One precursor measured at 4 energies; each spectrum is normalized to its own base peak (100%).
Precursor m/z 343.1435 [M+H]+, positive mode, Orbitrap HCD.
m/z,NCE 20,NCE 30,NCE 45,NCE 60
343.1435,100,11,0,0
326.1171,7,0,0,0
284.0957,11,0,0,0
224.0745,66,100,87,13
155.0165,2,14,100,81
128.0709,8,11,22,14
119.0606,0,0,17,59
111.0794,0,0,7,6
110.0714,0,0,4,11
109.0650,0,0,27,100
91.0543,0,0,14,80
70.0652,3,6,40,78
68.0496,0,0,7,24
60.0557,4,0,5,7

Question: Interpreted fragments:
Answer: 284.0957 C13H18NO4S+, 224.0745 C11H14NO2S+, 155.0165 C7H7O2S+, 128.0709 C6H10NO2+, 110.0714 C5H8N3+, 91.0543 C7H7+, 70.0652 C4H8N+, 68.0496 C4H6N+
Question: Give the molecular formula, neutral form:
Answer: C14H22N4O4S
Question: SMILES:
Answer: COC(=O)C(CCCN=C(N)N)NS(=O)(=O)c1ccc(C)cc1
Question: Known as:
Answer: Tame
